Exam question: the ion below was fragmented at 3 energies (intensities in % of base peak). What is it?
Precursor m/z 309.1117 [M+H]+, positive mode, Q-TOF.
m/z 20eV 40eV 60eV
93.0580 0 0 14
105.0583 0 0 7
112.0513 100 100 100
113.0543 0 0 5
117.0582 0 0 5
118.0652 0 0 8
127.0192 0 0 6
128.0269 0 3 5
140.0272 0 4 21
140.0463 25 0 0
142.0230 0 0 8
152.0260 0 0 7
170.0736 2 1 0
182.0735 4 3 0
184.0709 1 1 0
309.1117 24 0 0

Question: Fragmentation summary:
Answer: 140.0463 C5H6N3O2+; 140.0272 C7H7ClN+; 112.0513 C4H6N3O+
Question: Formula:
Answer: C14H17ClN4O2
Question: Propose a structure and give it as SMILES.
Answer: CCCN(C(=O)Cn1ncn(C)c1=O)c1ccc(Cl)cc1
Question: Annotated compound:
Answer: N-(4-chlorophenyl)-2-(4-methyl-5-oxo-4,5-dihydro-1H-1,2,4-triazol-1-yl)-N-propylacetamide
